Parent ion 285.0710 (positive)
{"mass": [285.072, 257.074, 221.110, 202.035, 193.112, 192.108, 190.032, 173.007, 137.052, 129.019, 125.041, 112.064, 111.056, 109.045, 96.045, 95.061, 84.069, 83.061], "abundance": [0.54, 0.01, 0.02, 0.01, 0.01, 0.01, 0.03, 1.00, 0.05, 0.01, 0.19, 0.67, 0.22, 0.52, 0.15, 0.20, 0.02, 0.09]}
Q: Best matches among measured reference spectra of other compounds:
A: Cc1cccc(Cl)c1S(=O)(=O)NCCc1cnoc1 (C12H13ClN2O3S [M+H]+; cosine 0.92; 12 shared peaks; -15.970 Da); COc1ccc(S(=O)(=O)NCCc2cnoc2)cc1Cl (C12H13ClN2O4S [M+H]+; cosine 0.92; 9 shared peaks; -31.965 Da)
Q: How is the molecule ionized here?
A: [M+H]+
Q: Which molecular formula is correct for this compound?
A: C12H13FN2O3S
Q: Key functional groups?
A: sulfonamide; benzene ring; aryl fluoride
Q: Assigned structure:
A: Cc1cccc(F)c1S(=O)(=O)NCCc1cnoc1
Q: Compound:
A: 2-fluoro-6-methyl-N-[2-(1,2-oxazol-4-yl)ethyl]benzene-1-sulfonamide
Q: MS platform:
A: Bruker timsTOF Pro 2
Q: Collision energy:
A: 20 eV
Q: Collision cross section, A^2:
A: 161.0
